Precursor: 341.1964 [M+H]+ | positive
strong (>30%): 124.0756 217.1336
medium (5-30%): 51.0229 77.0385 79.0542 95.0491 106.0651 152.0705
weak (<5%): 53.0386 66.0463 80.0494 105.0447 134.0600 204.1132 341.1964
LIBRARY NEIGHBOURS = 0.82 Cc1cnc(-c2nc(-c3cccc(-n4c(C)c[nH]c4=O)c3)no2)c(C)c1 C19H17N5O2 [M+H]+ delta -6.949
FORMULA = C19H24N4O2
RDBE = 10
SMILES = Cc1cc(C)cnc1C(=O)N1CCCCC1c1nnc(C2CCC2)o1
INSTRUMENT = Orbitrap ID-X, MSn scans merged into one pseudo-MS2
COLLISION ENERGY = stepped or merged NCE 20/30/40/60
